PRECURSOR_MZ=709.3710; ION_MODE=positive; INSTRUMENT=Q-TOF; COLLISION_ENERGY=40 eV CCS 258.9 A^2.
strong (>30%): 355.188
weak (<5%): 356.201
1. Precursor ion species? [2M+H]+
2. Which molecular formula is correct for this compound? C18H22N6O2
